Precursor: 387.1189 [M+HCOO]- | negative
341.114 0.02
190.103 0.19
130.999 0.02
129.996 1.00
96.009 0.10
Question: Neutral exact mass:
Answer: 342.1214
Question: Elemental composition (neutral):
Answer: C16H20F2N2O2S
Question: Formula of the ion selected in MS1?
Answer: C17H21F2N2O4S-
Question: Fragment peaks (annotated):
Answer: 190.103 C12H13FN-, 129.996 C4H4NO2S-
Question: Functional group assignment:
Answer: amide; thioether; benzene ring; aryl fluoride
Question: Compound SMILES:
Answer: NC(=O)CSCC(=O)NCC1(c2c(F)cccc2F)CCCC1
Question: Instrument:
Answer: Bruker timsTOF Pro 2
Question: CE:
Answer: 20 eV
Question: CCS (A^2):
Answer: 181.5
